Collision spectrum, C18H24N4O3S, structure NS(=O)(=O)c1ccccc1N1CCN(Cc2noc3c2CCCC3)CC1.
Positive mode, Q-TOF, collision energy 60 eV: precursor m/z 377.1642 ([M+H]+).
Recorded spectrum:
s [> 30 %] at m/z 117.058 [C8H7N+] / 132.082 [C9H10N+] / 145.078 / 130.066 [C9H8N+] / 157.077 [C10H9N2+] / 148.022 [C8H6NS+] / 150.038 [C8H8NS+] / 173.108 [C11H13N2+] / 144.081 [C10H10N+] / 158.084 [C10H10N2+] / 118.065 [C8H8N+] / 159.092 [C10H11N2+].
m [5–30 %] at m/z 136.022 [C7H6NS+] / 91.054 / 149.030 [C8H7NS+] / 160.100 [C10H12N2+] / 239.073 / 191.065 [C10H11N2S+] / 109.011 / 172.100 [C11H12N2+].
